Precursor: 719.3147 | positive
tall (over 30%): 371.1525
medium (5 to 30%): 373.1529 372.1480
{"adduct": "[2M+Na]+", "formula": "C17H24N4O2S", "precursor_ion": "C34H48N8NaO4S2+", "rdbe": "8", "instrument": "Bruker timsTOF Pro 2", "collision_energy": "40 eV", "ccs": "271.4"}
